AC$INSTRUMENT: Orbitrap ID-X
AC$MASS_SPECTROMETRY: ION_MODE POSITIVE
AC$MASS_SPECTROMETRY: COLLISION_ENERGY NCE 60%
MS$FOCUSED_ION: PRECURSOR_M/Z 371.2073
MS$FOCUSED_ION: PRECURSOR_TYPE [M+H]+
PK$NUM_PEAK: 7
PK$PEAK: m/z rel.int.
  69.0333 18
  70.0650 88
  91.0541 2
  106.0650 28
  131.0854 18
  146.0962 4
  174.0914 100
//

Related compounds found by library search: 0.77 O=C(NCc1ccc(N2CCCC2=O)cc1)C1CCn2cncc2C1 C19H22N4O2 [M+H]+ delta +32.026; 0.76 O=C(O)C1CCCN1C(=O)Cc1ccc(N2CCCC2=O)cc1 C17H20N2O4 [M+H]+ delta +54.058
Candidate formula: C20H26N4O3
Substructure-indicative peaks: 91.0541 = benzyl/tropylium; 70.0650 = pyrrolinium (proline/pyrrolidine immonium)
Molecular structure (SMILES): C1(=O)CCCN1c1ccc(CNC(=O)N2CCCC2C(=O)NC2CC2)cc1
